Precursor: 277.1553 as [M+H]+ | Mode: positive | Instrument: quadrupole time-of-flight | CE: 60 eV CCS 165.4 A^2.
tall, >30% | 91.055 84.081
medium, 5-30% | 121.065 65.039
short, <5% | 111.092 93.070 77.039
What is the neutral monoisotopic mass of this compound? 276.1474. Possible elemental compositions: C12H21FN2O4 (-1.9 ppm), C15H20N2O3 (+2.3 ppm), C13H25O4P (-3.7 ppm), C15H23ClF2 (+8.7 ppm); 14 CHNOPSFCl formulas within 10 ppm. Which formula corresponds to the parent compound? C15H20N2O3. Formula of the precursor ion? C15H21N2O3+. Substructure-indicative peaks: 91.055 = benzyl/tropylium. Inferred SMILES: COc1ccccc1CC(=O)NC1CCCCNC1=O.
